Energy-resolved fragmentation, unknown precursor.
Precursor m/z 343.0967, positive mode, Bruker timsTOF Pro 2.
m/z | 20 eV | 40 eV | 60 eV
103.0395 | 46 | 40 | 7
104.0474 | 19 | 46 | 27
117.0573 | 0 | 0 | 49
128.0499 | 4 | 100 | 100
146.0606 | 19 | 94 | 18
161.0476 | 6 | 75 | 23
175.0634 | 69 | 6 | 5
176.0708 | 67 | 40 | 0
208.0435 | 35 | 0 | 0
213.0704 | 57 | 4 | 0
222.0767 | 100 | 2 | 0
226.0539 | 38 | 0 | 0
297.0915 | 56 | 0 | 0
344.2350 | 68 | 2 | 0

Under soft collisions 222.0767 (C11H12NO4+) leads; under hard collisions 128.0499 (C9H6N+) leads.
{"adduct": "[M+H]+", "fragments": "297.0915 C13H17N2O4S+; 226.0539 C10H12NO3S+; 222.0767 C11H12NO4+; 213.0704 C9H13N2O2S+; 208.0435 C10H10NO2S+; 176.0708 C10H10NO2+; 175.0634 C10H9NO2+; 161.0476 C9H7NO2+", "formula": "C14H18N2O6S", "smiles": "COC(C)(C(=O)O)C(=O)Nc1cccc(S(=O)(=O)NC2CC2)c1"}
